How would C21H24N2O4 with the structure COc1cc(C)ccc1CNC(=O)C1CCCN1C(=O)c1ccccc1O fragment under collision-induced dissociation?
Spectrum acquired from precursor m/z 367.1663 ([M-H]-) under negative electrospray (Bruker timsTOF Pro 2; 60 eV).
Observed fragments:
m/e          Height
114.055      1.00
93.035       0.59
134.060      0.45
215.083      0.22
144.047      0.22
237.080      0.19
114.066      0.18
132.046      0.18
